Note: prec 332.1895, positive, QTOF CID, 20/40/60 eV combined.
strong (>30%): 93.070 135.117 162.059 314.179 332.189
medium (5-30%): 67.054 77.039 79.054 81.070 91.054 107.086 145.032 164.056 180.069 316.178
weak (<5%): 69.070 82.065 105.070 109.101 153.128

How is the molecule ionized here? [M+H]+. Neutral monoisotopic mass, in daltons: 331.1817. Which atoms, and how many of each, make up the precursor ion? C16H30NO4S+. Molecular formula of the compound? C16H29NO4S. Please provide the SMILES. C1CC(O)(CNC(=O)CCCC2CCCCC2)CCS1(=O)=O. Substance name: 4-cyclohexyl-N-[(4-hydroxy-1,1-dioxo-1lambda6-thian-4-yl)methyl]butanamide.
